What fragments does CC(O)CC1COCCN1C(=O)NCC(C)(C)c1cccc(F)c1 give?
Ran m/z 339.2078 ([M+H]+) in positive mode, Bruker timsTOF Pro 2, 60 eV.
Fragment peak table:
{{86.0606, 1.00} C4H8NO+;{109.0456, 0.19} C7H6F+;{104.0713, 0.05};{98.0976, 0.05} C6H12N+;{128.1077, 0.04} C7H14NO+;{68.0497, 0.03} C4H6N+}
